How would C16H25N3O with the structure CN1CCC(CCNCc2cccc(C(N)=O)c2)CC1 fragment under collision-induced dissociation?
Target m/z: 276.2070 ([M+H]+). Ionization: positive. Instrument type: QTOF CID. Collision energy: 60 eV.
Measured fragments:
Large (30-100%): m/z 126.128
Medium (5-30%): m/z 106.066; 134.060; 70.065; 77.039; 79.054; 98.097; 96.081
Small (0-5%): m/z 82.065; 78.035; 116.049
Collision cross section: 161.0
